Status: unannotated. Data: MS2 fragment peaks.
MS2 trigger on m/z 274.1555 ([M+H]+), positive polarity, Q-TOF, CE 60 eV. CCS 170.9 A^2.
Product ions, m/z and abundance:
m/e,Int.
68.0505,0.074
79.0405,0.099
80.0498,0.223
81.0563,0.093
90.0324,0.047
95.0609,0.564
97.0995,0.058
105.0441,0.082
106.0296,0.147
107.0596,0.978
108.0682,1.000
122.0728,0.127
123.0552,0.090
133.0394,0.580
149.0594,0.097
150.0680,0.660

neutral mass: 273.1477
precursor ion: C15H20N3O2+
fragments: 150.0680 C7H8N3O+, 133.0394 C7H5N2O+, 122.0728 C6H8N3+, 107.0596 C6H7N2+, 80.0498 C5H6N+
formula: C15H19N3O2
rdbe: 8
groups: amide; benzene ring; imidazole
smiles: O=C(Nc1ccc2[nH]c(=O)[nH]c2c1)C1CCCCCC1
